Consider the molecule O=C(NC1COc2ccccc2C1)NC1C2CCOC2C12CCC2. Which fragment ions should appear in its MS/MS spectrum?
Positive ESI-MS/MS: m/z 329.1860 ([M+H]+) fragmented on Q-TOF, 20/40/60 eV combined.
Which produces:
strong (>30%): 105.070 [C8H9+] 133.065 [C9H9O+] 150.092 [C9H12NO+] 154.123 [C9H16NO+] 329.186 [C19H25N2O3+]
medium (5-30%): 67.055 [C5H7+] 77.039 [C6H5+] 79.055 [C6H7+] 81.070 [C6H9+] 91.054 [C7H7+] 103.054 [C8H7+] 107.050 [C7H7O+] 109.065 [C7H9O+] 137.097 [C9H13O+]
weak (<5%): 93.070 [C7H9+] 107.086 [C8H11+]
CCS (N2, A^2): 178.8
